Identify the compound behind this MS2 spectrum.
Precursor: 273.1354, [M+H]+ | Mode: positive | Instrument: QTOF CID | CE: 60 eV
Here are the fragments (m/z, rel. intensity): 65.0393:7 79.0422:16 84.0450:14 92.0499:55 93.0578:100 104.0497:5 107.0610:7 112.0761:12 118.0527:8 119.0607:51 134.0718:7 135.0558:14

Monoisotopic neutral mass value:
272.1273
Which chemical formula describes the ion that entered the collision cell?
C14H17N4O2+
MS2 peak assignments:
135.0558 C7H7N2O+; 134.0718 C7H8N3+; 118.0527 C7H6N2+; 112.0761 C6H10NO+; 93.0578 C6H7N+; 92.0499 C6H6N+; 84.0450 C4H6NO+; 79.0422 C5H5N+
Ion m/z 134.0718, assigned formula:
C7H8N3+
Loss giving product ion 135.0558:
C7H10N2O
Anyone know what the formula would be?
C14H16N4O2
Rings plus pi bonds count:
9
What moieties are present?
lactam; pyridine
Propose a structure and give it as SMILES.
O=C1CC(c2nc(Cc3cccnc3)no2)CN1CC
